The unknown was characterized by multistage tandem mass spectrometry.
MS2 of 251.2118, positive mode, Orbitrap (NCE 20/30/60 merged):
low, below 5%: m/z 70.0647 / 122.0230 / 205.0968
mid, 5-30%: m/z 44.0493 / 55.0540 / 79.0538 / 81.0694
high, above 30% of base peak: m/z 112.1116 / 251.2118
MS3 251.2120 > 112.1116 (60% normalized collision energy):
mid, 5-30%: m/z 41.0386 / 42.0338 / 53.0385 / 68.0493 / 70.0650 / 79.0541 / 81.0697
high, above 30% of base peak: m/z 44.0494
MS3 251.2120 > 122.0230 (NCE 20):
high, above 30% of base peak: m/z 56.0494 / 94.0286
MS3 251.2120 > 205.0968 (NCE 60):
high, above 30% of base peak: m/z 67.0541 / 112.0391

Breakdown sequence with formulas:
C15H27N2O+ -(C8H13NO)-> C7H14N+
ADDUCT	[M+H-H2O]+
FORMULA	C15H28N2O2
SMILES	CN(CC1(O)CCCC1)C(=O)NC1CCCCCC1
